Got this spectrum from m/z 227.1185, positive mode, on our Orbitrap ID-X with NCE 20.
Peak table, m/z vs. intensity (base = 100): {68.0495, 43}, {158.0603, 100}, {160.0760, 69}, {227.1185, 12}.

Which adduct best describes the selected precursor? [M+H]+. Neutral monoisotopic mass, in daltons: 226.1106. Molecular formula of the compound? C14H14N2O. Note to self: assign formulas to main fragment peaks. 160.0760 C10H10NO+, 158.0603 C10H8NO+, 68.0495 C4H6N+. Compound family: 8-hydroxyquinolines. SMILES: C#CCN(C)Cc1ccc(O)c2ncccc12.
